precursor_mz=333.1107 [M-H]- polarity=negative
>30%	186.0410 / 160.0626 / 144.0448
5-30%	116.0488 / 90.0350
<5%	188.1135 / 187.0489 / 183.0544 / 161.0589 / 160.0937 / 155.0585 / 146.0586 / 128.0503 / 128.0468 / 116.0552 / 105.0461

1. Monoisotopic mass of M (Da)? 334.1178
2. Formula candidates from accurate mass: C17H14N6O2 (+0.5 ppm), C10H20F2N2O8 (-2.4 ppm), C12H22F4N2S2 (+5.8 ppm), C12H22F3O5P (+6.8 ppm), C11H18F4N2O5 (+8.4 ppm); 74 CHNOPSFCl formulas within 10 ppm
3. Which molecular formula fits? C17H14N6O2
4. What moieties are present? amide, lactam, benzene ring, pyridine
5. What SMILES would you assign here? O=C1CC(C(=O)Nc2nnc(-c3ccccn3)[nH]2)c2ccccc2N1
6. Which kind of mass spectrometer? Bruker timsTOF Pro 2
7. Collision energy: 60 eV
8. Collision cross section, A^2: 183.4
